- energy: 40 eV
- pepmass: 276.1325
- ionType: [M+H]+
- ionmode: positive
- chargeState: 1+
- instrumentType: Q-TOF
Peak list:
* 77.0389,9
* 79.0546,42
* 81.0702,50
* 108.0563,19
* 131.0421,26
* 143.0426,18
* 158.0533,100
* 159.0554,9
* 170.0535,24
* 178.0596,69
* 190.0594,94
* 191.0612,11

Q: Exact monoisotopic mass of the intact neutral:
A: 275.1245
Q: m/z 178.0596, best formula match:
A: C6H7F3N3+
Q: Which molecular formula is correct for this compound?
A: C12H16F3N3O
Q: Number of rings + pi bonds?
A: 5
Q: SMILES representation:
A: Cc1cc(C(F)(F)F)nc(NCC2(CO)CCC2)n1
